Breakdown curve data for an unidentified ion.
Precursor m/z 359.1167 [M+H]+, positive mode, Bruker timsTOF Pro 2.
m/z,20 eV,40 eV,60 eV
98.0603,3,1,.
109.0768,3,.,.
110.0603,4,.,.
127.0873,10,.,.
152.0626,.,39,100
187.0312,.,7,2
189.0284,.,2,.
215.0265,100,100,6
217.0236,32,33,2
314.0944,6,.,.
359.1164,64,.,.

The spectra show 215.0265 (C13H8ClO+) as the strongest signal at low energy, with 152.0626 (C12H8+) taking its place at high energy.
Question: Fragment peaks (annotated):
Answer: 215.0265 C13H8ClO+; 152.0626 C12H8+; 127.0873 C6H11N2O+
Question: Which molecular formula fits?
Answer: C19H19ClN2O3
Question: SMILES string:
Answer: NC(=O)C1(O)CCN(C(=O)c2cc(-c3ccccc3)ccc2Cl)CC1
